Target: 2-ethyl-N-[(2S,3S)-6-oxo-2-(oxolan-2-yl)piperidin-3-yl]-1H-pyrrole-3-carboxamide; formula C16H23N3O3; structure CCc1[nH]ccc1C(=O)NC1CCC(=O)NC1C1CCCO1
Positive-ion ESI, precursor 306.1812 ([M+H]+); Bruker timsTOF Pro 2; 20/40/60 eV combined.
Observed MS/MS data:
122.0603: 1.000
94.0655: 0.089
107.0370: 0.069
79.0417: 0.053
